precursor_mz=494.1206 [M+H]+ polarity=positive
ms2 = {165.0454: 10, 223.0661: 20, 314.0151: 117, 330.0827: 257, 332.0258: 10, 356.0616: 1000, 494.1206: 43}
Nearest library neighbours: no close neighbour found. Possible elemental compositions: C18H20F4N5O5P (-1.0 ppm), C22H24FN3O5S2 (-1.7 ppm), C13H24ClF3N9O2PS (-3.8 ppm), C33H16FNO3 (+3.9 ppm); 210 CHNOPSFCl formulas within 5 ppm. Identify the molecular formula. C22H24FN3O5S2. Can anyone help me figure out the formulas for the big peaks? 356.0616 C15H18NO5S2+, 330.0827 C14H20NO4S2+, 314.0151 C12H12NO5S2+. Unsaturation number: 12. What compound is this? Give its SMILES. CCCS(=O)(=O)c1c(S(=O)(=O)CCC)c2ccccn2c1C(=O)NN=Cc1cccc(F)c1. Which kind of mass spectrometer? Orbitrap ID-X. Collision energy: NCE 15%.
